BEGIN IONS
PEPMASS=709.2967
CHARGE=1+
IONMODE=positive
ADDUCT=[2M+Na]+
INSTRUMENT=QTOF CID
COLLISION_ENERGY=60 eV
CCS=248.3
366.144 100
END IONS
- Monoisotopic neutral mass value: 343.1532
- Which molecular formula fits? C18H21N3O4
